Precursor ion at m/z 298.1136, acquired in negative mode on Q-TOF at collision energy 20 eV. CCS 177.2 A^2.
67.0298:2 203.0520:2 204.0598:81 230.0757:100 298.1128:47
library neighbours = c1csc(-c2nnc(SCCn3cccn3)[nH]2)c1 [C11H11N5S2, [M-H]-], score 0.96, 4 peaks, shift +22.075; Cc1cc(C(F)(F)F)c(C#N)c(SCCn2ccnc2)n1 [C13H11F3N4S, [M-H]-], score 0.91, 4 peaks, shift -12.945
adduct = [M-H]-
formula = C15H17N5S
precursor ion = C15H16N5S-
fragments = 230.0757 C12H12N3S-; 204.0598 C10H10N3S-
smiles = CCc1ccc(-c2nnc(SCCn3cccn3)[nH]2)cc1
